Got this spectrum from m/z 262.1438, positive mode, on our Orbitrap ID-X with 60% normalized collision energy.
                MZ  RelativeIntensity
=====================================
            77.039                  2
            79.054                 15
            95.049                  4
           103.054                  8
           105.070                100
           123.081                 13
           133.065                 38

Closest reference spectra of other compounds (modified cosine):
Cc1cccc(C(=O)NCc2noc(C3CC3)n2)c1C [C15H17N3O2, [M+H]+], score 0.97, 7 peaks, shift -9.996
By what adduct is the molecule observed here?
[M+H]+
Candidate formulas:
C15H19NO3 (+0.1 ppm), C8H19N7OS (-2.5 ppm), C9H20N5O2P (+4.1 ppm); 6 CHNOPSFCl formulas within 5 ppm
Neutral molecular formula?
C15H19NO3
Translate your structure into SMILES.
Cc1cccc(C)c1C(=O)N1CCCC(C(=O)O)C1
